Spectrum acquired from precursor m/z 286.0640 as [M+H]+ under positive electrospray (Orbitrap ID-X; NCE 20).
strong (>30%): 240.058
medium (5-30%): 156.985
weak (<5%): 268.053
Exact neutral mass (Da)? 285.0568. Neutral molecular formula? C13H13ClFNO3. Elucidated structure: O=C(NC1(C(=O)O)CCCC1)c1cc(Cl)ccc1F.
